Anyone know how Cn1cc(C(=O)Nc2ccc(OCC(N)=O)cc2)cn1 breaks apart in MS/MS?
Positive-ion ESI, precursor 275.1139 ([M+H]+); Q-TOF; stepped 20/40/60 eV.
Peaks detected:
strong (>30%): 109.040 [C5H5N2O+]
medium (5-30%): 218.092 [C11H12N3O2+] 230.093 [C12H12N3O2+] 275.114 [C13H15N4O3+]
weak (<5%): 82.029 202.098 [C11H12N3O+] 217.084 258.087 [C13H12N3O3+]
Ion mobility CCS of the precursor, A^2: 167.0
